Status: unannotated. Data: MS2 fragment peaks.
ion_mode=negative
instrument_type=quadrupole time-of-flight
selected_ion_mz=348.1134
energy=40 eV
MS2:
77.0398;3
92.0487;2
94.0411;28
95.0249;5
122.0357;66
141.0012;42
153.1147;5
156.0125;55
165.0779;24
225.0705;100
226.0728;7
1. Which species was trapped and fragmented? [M-H]-
2. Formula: C15H19N5O3S
3. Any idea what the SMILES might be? n1c[nH]c(CCC(=O)N2CCN(S(=O)(=O)c3ccccc3)CC2)n1
